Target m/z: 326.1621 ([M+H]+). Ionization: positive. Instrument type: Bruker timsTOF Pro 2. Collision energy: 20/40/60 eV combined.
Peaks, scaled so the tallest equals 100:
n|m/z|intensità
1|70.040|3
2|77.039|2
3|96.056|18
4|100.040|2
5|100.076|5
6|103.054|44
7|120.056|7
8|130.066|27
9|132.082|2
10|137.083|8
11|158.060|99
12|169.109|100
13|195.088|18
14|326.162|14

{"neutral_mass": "325.1539", "candidate_formulas": "C9H21ClFN9O (+2.0 ppm), C17H19N5O2 (+2.9 ppm), C11H21F2N5O4 (-4.1 ppm), C9H23N7O4S (+4.9 ppm), C15H29Cl2NO2 (-8.3 ppm); 30 CHNOPSFCl formulas within 10 ppm", "formula": "C17H19N5O2", "diagnostic_ions": "77.039 = phenyl", "smiles": "COC1CC(c2ncn[nH]2)N(C(=O)c2cc3ccc(C)cc3[nH]2)C1", "name": "2-[(2S,4R)-4-methoxy-2-(1H-1,2,4-triazol-5-yl)pyrrolidine-1-carbonyl]-6-methyl-1H-indole"}
